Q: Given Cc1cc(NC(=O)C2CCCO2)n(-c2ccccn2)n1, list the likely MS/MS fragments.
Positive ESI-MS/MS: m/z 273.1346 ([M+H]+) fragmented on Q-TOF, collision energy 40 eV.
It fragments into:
175.099=999 (C9H11N4+), 71.050=363 (C4H7O+), 94.053=179, 134.073=94 (C7H8N3+), 158.073=81 (C9H8N3+), 107.061=81, 78.034=53 (C5H4N+), 148.087=46 (C8H10N3+), 132.068=37, 133.077=37, 131.061=35, 130.066=28, 201.077=25 (C10H9N4O+), 121.077=23, 117.045=21, 120.081=20
